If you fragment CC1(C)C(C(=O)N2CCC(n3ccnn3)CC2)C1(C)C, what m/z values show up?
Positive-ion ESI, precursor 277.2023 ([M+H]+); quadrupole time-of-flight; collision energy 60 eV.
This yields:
[79.054,12](C6H7+) [83.086,38](C6H11+) [84.081,80](C5H10N+) [95.049,100](C6H7O+) [97.101,82](C7H13+) [109.065,11](C7H9O+) [110.072,27](C5H8N3+) [125.097,77](C8H13O+)
Ion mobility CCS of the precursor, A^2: 165.3
